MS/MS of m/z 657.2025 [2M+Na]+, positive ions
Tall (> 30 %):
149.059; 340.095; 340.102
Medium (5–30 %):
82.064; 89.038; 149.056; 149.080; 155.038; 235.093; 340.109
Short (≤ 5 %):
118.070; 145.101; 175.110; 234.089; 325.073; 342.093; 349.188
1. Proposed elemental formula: C17H16FNO4
2. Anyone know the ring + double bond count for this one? 10
3. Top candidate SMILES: COC(=O)C(NC(=O)c1cc(F)ccc1OC)c1ccccc1
4. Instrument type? Bruker timsTOF Pro 2
5. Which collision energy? 60 eV
6. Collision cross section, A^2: 248.1
